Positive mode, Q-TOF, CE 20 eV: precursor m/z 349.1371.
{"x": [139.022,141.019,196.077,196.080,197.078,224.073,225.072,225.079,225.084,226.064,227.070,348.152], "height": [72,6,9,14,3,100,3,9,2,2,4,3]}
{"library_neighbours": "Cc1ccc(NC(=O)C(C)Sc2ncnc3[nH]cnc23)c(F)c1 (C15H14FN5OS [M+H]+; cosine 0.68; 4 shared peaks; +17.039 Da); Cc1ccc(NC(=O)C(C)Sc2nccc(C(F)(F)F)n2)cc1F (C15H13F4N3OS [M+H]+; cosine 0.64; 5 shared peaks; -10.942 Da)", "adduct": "[M+H]+", "neutral_mass": "348.1308", "formula": "C18H21FN2O2S", "smiles": "C(C)c1ccc(C(=O)N(CC)CC(=O)NCc2ccc(F)cc2)s1", "name": "2-[N-ethyl-1-(5-ethylthiophen-2-yl)formamido]-N-[(4-fluorophenyl)methyl]acetamide"}
